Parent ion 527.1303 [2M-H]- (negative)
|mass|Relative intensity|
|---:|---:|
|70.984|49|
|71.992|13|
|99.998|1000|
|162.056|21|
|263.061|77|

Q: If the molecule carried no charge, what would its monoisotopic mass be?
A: 264.0681
Q: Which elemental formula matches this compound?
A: C11H12N4O2S
Q: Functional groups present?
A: phenol; urea; benzene ring
Q: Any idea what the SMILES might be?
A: O=C(NCCc1cccc(O)c1)Nc1cnns1
Q: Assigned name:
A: 1-[2-(3-hydroxyphenyl)ethyl]-3-(1,2,3-thiadiazol-5-yl)urea
Q: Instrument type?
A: Bruker timsTOF Pro 2
Q: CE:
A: 40 eV
Q: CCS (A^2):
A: 209.2
